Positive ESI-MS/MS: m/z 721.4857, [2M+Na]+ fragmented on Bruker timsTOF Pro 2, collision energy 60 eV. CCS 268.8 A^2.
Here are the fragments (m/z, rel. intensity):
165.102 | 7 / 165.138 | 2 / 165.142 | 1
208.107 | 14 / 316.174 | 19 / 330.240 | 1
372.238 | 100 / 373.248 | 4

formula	C18H31N5O2
smiles	CNC(=O)C1CCCN(C(=O)NC(C)c2cn(C(C)(C)C)nc2C)C1
name	N1-[1-(1-tert-butyl-3-methyl-1H-pyrazol-4-yl)ethyl]-N3-methylpiperidine-1,3-dicarboxamide
